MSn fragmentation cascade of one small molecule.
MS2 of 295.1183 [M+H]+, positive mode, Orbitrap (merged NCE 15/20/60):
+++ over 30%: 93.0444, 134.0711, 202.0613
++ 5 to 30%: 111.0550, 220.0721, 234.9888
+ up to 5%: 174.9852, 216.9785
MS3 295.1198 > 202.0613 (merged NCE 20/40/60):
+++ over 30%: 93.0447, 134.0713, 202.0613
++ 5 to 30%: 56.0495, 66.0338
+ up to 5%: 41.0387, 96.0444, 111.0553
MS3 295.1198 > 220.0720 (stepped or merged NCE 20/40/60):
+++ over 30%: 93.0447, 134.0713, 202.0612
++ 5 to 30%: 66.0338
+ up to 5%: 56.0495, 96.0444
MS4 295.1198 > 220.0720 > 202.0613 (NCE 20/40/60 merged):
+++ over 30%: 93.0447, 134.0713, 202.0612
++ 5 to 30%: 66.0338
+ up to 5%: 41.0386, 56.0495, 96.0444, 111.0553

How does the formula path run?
C16H15N4O2+ -(C6H7N)-> C10H8N3O2+
{"formula": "C16H14N4O2", "smiles": "Cc1[nH]n(-c2ccccn2)c(=O)c1C(=O)Nc1ccccc1", "name": "DMT1 blocker 1"}
